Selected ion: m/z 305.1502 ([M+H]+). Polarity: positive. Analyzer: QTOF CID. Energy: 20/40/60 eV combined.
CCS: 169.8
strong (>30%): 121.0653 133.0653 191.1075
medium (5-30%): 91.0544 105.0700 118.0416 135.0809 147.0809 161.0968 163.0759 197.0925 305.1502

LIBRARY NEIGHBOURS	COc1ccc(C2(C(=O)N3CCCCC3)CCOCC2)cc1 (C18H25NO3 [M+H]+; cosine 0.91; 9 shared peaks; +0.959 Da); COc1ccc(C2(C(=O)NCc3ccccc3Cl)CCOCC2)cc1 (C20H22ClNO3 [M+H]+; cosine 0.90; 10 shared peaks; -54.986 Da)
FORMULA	C16H20N2O4
PRECURSOR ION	C16H21N2O4+
FRAGMENTS	191.1075 C12H15O2+; 147.0809 C10H11O+; 135.0809 C9H11O+; 133.0653 C9H9O+; 121.0653 C8H9O+
GROUPS	methoxy; benzene ring
SMILES	COCc1noc(C2(c3ccc(OC)cc3)CCOCC2)n1
NAME	3-(methoxymethyl)-5-[4-(4-methoxyphenyl)oxan-4-yl]-1,2,4-oxadiazole
